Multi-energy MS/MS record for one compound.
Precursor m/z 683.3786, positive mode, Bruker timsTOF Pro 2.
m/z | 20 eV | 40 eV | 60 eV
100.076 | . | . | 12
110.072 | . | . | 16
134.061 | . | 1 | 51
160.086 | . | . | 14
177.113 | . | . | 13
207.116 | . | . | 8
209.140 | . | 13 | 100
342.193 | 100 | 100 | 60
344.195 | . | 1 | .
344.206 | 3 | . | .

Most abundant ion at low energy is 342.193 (C18H24N5O2+); at high energy it is 209.140 (C10H17N4O+).
1. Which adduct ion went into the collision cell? [2M+H]+
2. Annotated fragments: 342.193 C18H24N5O2+; 209.140 C10H17N4O+; 177.113 C9H13N4+; 160.086 C9H10N3+; 134.061 C8H8NO+; 110.072 C5H8N3+; 100.076 C5H10NO+
3. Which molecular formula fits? C18H23N5O2
4. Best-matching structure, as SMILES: COC1CC(c2nc(C3CC3)n[nH]2)N(C(=O)Cc2ccc(C)nc2)C1
